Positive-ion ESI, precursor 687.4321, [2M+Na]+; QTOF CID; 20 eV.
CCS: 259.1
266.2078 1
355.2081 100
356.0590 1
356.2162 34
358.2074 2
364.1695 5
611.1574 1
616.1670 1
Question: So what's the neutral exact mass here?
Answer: 332.2212
Question: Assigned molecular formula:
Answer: C18H28N4O2
